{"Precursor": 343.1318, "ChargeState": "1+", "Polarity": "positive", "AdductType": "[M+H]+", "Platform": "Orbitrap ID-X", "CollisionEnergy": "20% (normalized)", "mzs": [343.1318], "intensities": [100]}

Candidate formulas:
C17H19N4O2P (-0.1 ppm), C18H19ClN4O (-0.6 ppm), C18H18F4O2 (+0.7 ppm), C11H18F4N6S (-1.3 ppm), C16H23FN2OS2 (+2.7 ppm); 36 CHNOPSFCl formulas within 5 ppm
Candidate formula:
C18H19ClN4O
Write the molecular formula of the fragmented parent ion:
C18H20ClN4O+
Structure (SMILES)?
Cc1ccc(N2CC3CN(C(=O)c4ccccc4Cl)CC3C2)nn1
